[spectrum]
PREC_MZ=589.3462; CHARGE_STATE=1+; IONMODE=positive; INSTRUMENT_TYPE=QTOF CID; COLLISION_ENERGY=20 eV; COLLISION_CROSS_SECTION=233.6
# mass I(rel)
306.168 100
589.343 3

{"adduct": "[2M+Na]+", "neutral_mass": "283.1784", "formula": "C15H25NO4", "fragments": "306.168 C15H25NNaO4+"}
